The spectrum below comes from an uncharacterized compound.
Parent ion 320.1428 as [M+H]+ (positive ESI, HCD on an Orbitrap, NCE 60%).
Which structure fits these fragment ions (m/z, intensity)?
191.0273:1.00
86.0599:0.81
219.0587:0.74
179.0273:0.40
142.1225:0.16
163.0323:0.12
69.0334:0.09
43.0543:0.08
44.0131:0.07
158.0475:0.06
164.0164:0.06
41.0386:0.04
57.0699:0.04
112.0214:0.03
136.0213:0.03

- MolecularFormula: C16H21N3O2S
- Structure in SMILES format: c1(-c2ccc(=O)n(CCCC(=O)NC(C)CC)n2)cccs1
